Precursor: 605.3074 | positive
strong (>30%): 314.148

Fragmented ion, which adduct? [2M+Na]+
So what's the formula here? C15H21N3O3
Note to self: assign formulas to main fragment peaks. 314.148 C15H21N3NaO3+
MS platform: Bruker timsTOF Pro 2
CE: 20 eV
Collision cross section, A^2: 255.0
